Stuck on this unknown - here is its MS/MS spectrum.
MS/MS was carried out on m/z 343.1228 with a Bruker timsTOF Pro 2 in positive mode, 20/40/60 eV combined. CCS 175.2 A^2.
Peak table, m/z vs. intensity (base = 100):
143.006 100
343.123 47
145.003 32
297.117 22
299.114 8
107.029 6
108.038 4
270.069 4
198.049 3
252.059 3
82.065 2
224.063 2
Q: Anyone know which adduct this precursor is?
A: [M+H]+
Q: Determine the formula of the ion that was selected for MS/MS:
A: C16H21ClFN2O3+
Q: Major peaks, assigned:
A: 297.117 C15H19ClFN2O+; 143.006 C7H5ClF+; 107.029 C7H4F+
Q: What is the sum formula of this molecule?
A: C16H20ClFN2O3
Q: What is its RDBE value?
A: 7
Q: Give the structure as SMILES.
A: c1(Cl)ccc(CN2CC(C(=O)N(C)C)CCC2C(=O)O)c(F)c1
Q: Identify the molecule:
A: 1-[(4-chloro-2-fluorophenyl)methyl]-5-(dimethylcarbamoyl)piperidine-2-carboxylic acid
